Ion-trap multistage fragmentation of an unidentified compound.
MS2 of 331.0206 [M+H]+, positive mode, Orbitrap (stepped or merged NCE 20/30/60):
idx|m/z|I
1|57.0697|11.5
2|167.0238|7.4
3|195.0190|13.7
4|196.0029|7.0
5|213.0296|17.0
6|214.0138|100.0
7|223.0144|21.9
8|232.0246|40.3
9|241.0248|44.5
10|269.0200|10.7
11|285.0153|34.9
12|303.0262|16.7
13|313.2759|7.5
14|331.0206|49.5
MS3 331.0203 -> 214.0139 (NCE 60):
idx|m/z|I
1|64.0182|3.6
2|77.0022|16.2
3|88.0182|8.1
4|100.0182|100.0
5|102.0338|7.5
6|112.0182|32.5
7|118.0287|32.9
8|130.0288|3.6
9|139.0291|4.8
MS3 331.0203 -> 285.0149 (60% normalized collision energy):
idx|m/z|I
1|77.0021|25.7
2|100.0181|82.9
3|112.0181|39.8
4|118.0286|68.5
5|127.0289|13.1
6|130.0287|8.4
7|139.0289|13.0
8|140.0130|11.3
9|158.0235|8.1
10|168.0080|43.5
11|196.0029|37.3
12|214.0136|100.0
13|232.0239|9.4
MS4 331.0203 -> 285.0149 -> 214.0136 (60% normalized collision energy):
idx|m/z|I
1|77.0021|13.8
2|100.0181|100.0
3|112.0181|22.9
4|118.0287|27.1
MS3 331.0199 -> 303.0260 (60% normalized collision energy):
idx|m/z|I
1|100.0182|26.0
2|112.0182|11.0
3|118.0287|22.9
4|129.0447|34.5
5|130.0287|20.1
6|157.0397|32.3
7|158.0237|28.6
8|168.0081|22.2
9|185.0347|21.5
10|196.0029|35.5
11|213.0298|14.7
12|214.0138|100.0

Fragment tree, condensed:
C14H7N2O8+ -(C3H3NO4)-> C11H4NO4+
C14H7N2O8+ -(CH2O2)-> C13H5N2O6+ -(C2HNO2)-> C11H4NO4+
C14H7N2O8+ -(CO)-> C13H7N2O7+
FORMULA: C14H6N2O8
CLASS: Organoheterocyclic compounds > Quinolines and derivatives > Pyrroloquinolines
NP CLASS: Alkaloids / Nicotinic acid alkaloids / Pyridine alkaloids
SMILES: O=C(O)c1cc(C(=O)O)c2c(n1)C(=O)C(=O)c1cc(C(=O)O)[nH]c1-2
NAME: pyrroloquinoline quinone
MAIN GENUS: Theonella
